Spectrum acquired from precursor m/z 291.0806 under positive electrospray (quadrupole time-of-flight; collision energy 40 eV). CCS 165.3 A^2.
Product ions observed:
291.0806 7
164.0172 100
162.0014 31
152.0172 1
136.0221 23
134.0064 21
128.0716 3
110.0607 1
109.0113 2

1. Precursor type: [M+H]+
2. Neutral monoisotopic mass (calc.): 290.0725
3. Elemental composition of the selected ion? C14H15N2O3S+
4. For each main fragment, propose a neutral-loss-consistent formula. 164.0172 C8H6NOS+, 162.0014 C8H4NOS+, 136.0221 C7H6NS+, 134.0064 C7H4NS+, 128.0716 C6H10NO2+
5. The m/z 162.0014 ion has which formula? C8H4NOS+
6. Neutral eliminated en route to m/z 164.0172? C6H9NO2
7. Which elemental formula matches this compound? C14H14N2O3S
8. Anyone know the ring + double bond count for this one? 9
9. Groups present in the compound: carboxylic acid; amide; pyridine; piperidine; thiophene
10. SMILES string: n1cc(C(=O)N2CCCC(C(=O)O)C2)cc2sccc12
11. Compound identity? (3S)-1-{thieno[3,2-b]pyridine-6-carbonyl}piperidine-3-carboxylic acid
